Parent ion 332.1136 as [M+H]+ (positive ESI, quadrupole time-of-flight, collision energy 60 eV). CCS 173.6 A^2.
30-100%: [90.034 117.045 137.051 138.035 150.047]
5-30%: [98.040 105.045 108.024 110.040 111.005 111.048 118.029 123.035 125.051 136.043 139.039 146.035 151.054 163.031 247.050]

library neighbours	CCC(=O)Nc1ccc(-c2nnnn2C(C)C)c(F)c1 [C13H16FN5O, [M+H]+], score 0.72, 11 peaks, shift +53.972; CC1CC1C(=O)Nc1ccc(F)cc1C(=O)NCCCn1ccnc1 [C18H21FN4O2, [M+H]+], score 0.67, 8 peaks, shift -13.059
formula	C13H13F4N5O
precursor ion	C13H14F4N5O+
fragments	138.035 C7H5FNO+; 111.005 C3H2F3O+; 90.034 C6H4N+
smiles	CC(C)n1nnnc1-c1ccc(NC(=O)CC(F)(F)F)cc1F
